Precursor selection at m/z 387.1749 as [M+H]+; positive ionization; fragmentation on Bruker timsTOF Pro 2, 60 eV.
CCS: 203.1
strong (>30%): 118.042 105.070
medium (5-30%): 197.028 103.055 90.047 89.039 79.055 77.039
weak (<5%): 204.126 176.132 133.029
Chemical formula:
C21H26N2O3S
Which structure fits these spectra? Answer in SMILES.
CC(c1ccccc1)N1CCC(NC(=O)c2ccc(CS(C)(=O)=O)cc2)C1
